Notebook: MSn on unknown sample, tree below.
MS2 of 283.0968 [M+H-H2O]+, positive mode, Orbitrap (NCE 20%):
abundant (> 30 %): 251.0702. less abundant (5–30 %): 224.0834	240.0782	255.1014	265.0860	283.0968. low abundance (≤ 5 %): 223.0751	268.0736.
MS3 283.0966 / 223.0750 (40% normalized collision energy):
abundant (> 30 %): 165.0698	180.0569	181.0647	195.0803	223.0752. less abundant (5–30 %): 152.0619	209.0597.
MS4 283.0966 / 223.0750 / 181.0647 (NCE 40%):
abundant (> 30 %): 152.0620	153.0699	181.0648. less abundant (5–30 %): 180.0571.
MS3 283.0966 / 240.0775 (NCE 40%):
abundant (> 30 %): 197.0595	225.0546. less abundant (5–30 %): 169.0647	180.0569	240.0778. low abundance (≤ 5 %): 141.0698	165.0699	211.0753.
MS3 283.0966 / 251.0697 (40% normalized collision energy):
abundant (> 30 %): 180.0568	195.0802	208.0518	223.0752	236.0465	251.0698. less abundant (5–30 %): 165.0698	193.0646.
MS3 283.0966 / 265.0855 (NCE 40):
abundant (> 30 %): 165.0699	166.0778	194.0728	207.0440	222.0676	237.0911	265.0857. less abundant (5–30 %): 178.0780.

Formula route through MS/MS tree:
C17H15O4+, minus C2H4O2 gives C15H11O2+, minus C2H2O gives C13H9O+
C17H15O4+, minus C2H3O gives C15H12O3+
C17H15O4+, minus CH4O gives C16H11O3+
C17H15O4+, minus H2O gives C17H13O3+
Q: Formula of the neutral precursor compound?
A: C17H16O5
Q: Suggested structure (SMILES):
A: COc1cccc(C(O)C2OC(=O)c3ccccc32)c1OC
Q: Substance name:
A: 3-[(2,3-dimethoxyphenyl)(hydroxy)methyl]-2-benzofuran-1(3H)-one
